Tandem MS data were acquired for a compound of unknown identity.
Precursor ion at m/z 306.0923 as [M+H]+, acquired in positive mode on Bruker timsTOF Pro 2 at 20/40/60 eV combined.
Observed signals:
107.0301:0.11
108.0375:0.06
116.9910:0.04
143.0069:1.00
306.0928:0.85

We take [M+H]+, so the intact neutral weighs 306.0923 - 1.0073 = 305.0850 Da.
Taking C14H13ClFN5 from the 56 candidates at 10 ppm (+2.2 ppm error, RDBE 10).
Top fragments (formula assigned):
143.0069 C7H5ClF+, loss of C7H9N5
108.0375 C7H5F+, loss of C7H9ClN5
107.0301 C7H4F+, loss of C7H10ClN5
Fragment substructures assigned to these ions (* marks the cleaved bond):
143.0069 *Cc1ccc(F)c(Cl)c1
108.0375 *Cc1ccc(F)c(*)c1
107.0301 *Cc1ccc(F)c(*)c1
Formula C14H13ClFN5 - structure CN(C)c1ncnc2c1ncn2Cc1ccc(F)c(Cl)c1.
